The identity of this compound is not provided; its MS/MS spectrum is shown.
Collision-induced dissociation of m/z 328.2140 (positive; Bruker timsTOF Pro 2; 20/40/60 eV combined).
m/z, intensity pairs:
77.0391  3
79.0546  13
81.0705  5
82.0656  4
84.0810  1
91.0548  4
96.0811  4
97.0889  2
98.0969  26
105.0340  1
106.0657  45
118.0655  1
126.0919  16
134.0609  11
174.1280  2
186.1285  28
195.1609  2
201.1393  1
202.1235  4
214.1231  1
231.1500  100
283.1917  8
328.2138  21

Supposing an [M+H]+ ion, M works out to 328.2140 - 1.0073 = 327.2067 Da.
The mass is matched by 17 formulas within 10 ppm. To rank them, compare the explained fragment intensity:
C18H25N5O +2.5 ppm, 100%
C11H30N5O4P +9.7 ppm, 61%
C15H26FN5O2 -1.0 ppm, 52%
C13H25F4N5 +6.5 ppm, 52%
The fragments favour C18H25N5O (+2.5 ppm; RDBE 9).
What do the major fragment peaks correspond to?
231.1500 C14H19N2O+, loss of C4H7N3
186.1285 C13H16N+, loss of C5H10N4O
126.0919 C7H12NO+, loss of C11H14N4
106.0657 C7H8N+, loss of C11H18N4O
98.0969 C6H12N+, loss of C12H14N4O
Portions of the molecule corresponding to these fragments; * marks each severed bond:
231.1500 *CC1CCCCN1C(C(N)=O)c1ccccc1
186.1285 *CC1CCCCN1C(*)c1ccccc1
98.0969 *CC1CCCCN1*
Structure: Cc1nc(C)n(CC2CCCCN2C(C(N)=O)c2ccccc2)n1 (C18H25N5O).
